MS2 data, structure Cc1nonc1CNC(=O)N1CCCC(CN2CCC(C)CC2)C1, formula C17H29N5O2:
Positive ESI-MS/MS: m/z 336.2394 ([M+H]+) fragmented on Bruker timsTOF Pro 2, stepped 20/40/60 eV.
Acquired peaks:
strong (>30%): 336.240 [C17H30N5O2+] 279.218 112.112 [C7H14N+]
medium (5-30%): 295.213 223.181 [C13H23N2O+] 197.202 [C12H25N2+] 180.114 [C9H14N3O+] 98.097 [C6H12N+]
CCS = 174.5
